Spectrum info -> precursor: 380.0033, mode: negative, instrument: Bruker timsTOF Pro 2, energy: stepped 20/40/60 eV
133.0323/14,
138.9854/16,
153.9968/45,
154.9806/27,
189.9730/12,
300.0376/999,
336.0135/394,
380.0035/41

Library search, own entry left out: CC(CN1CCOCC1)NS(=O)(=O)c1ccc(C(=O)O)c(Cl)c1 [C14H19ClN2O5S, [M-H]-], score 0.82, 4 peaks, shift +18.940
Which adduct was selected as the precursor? [M-H]-
Which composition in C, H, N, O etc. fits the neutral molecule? C13H16ClNO6S2
Interpreted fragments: 336.0135 C12H15ClNO4S2-, 300.0376 C12H14NO4S2-, 153.9968 C6H4NO2S-
Functional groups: carboxylic acid; sulfone; sulfonamide; benzene ring; aryl chloride
Report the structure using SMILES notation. O=C(O)c1ccc(S(=O)(=O)NCC2CCCS(=O)(=O)C2)cc1Cl
